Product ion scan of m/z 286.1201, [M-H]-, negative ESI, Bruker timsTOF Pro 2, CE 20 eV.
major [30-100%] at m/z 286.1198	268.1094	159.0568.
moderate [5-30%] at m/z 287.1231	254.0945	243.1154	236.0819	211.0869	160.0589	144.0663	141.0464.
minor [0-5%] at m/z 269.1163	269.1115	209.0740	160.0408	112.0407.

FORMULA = C15H17N3O3
SMILES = COC1CC(C(N)=O)N(C(=O)c2cccc3cc[nH]c23)C1
